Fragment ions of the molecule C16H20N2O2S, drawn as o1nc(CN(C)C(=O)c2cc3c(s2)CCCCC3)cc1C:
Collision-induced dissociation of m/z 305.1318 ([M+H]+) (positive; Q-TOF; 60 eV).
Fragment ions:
mz,intensity,formula
179.053,100,C10H11OS+
117.070,36,
115.055,25,
91.055,21,
125.006,19,C6H5OS+
123.027,16,C7H7S+
97.011,16,C5H5S+
79.055,13,
Ion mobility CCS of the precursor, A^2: 172.6
